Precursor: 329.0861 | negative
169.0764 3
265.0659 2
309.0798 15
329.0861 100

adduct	[M-H]-
candidate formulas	C18H16ClFN2O (-0.4 ppm), C20H20Cl2 (-2.5 ppm), C10H14N6O7 (+3.0 ppm); 36 CHNOPSFCl formulas within 5 ppm
formula	C18H16ClFN2O
fragments	309.0798 C18H14ClN2O-
groups	amide; benzene ring; indole; aryl fluoride; aryl chloride
name	N-[(3-CHLORO-4-FLUOROPHENYL)METHYL]-3-(1H-INDOL-5-YL)PROPANAMIDE
smiles	C(=O)(CCc1ccc2[nH]ccc2c1)NCc1ccc(F)c(Cl)c1
instrument	Orbitrap ID-X
collision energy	NCE 20%
